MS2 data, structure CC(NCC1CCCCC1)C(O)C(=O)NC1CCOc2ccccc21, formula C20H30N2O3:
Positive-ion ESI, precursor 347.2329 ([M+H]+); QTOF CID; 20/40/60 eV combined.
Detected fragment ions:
79.0545   3.7 / 97.1018   6.8 / 103.0549   4.7 / 105.0704   38.6 / 133.0656   71.8 / 140.1442   100.0 / 215.1762   11.2 / 347.2328   99.1
